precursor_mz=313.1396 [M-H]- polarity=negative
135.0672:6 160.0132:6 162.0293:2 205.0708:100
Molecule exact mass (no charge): 314.1467. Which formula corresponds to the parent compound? C13H17F3N6. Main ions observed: 205.0708 C7H8F3N4-; 160.0132 C5HF3N3-; 135.0672 C6H7N4-. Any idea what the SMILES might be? Cc1nc(CNc2nc(N(C)C)cc(C(F)(F)F)n2)[nH]c1C. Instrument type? Bruker timsTOF Pro 2. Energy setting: 20/40/60 eV combined. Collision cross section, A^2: 180.7.
